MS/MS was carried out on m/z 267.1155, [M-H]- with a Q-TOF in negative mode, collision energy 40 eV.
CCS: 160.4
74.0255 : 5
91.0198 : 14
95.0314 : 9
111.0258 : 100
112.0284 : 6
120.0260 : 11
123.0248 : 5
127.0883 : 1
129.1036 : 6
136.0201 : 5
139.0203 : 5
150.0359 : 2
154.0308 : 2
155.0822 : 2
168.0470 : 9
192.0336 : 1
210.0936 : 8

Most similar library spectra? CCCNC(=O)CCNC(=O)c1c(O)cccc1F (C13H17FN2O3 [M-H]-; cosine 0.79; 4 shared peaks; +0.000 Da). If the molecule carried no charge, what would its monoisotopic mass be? 268.1223. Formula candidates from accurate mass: C13H17FN2O3 (+1.7 ppm), C10H18F2N2O4 (-2.6 ppm), C8H18ClFN6O (+4.9 ppm); 20 CHNOPSFCl formulas within 10 ppm. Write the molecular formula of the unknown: C13H17FN2O3. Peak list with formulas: 120.0260 C7H3FN-; 111.0258 C6H4FO-; 95.0314 C6H4F-. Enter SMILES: CC(C)CNC(=O)CNC(=O)c1cc(F)ccc1O.
